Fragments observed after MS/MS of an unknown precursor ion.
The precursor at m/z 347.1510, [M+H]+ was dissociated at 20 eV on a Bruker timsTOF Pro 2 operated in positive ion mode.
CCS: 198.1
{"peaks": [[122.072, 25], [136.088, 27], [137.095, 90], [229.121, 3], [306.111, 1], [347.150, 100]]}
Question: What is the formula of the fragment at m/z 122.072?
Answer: C6H8N3+
Question: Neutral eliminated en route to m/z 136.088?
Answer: C13H9NO2
Question: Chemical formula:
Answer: C20H18N4O2
Question: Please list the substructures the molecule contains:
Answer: nitrile, benzene ring
Question: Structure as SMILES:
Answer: Cc1nnc(COc2ccc(Oc3ccc(C#N)cc3)cc2)n1C1CC1
Question: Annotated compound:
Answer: 4-{4-[(4-cyclopropyl-5-methyl-4H-1,2,4-triazol-3-yl)methoxy]phenoxy}benzonitrile
